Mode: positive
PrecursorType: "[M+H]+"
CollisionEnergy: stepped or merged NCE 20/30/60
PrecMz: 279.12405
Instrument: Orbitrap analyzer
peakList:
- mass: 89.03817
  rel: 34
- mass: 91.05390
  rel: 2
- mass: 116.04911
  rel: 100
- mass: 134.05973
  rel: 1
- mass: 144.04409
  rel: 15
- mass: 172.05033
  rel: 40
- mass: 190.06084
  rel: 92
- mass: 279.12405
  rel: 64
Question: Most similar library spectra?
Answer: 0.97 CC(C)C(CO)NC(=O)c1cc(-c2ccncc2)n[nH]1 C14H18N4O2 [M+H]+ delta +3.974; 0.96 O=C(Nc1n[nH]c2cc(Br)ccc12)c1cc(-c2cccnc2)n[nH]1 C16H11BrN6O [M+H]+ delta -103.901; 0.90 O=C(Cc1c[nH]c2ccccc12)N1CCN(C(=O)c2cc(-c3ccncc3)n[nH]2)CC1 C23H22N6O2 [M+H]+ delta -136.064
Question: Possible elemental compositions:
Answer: C16H14N4O (0.0 ppm), C8H18N6O3S (+2.4 ppm), C13H15FN4O2 (-4.1 ppm); 11 CHNOPSFCl formulas within 5 ppm
Question: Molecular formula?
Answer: C16H14N4O
Question: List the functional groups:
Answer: amide, benzene ring, pyridine, pyrazole
Question: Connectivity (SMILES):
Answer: c1(-c2cc(C(=O)NCc3ccccc3)[nH]n2)ccncc1
